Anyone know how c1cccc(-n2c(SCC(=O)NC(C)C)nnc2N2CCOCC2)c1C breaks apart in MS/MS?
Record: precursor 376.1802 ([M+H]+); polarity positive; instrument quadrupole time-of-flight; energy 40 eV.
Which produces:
112.076 / 3; 114.056 / 38; 140.083 / 3; 168.077 / 100; 203.119 / 5; 214.111 / 18 C8H16N5S+; 219.072 / 5 C10H11N4S+; 245.140 / 5 C13H17N4O+; 275.097 / 8 C13H15N4OS+; 276.105 / 13; 316.124 / 4 C15H18N5OS+; 317.108 / 22 C15H17N4O2S+
Collision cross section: 195.3
